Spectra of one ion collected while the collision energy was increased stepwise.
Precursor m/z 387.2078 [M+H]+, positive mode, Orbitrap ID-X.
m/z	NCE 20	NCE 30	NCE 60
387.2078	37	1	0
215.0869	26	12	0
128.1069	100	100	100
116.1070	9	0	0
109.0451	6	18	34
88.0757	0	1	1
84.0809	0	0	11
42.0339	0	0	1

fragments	215.0869 C14H12FO+, 128.1069 C7H14NO+, 109.0451 C7H6F+, 84.0809 C5H10N+
formula	C22H27FN2O3
smiles	CC(C)(C(=O)NCc1ccc(OCc2cccc(F)c2)cc1)N1CCOCC1
